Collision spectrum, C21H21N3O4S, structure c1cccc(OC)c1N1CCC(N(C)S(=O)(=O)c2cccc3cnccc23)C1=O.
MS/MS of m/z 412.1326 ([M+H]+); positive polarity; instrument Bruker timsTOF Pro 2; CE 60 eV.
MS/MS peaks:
120.0448 (13, C7H6NO+), 121.0526 (19, C7H7NO+), 128.0501 (10, C9H6N+), 129.0578 (100, C9H7N+), 134.0604 (7, C8H8NO+), 136.0762 (43, C8H10NO+), 146.0605 (16, C9H8NO+)
